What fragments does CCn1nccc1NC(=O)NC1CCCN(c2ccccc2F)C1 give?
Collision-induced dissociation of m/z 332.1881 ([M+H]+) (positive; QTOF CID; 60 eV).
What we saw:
**TALL** 110.0356, 122.0406
**MEDIUM** 82.0406, 84.0563, 95.0296, 109.0456, 124.0560, 136.0564, 138.0666, 148.0559, 150.0717, 176.0879, 178.1031
**SHORT** 118.0639, 135.0472, 163.0779
CCS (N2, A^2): 184.6
